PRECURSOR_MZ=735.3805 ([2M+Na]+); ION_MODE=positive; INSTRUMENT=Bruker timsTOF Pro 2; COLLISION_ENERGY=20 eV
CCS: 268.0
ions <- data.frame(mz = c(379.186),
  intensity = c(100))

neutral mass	356.1961
formula	C18H24N6O2
